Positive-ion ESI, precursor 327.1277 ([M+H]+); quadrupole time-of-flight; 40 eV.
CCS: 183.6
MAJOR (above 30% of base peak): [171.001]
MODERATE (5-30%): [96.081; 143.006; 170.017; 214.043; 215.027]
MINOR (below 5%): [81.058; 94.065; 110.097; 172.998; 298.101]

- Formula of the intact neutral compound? C16H20ClFN2O2
- Elucidated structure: c1(C)ccc(C(=O)N2CCOC3(CCNCC3)C2)c(F)c1Cl
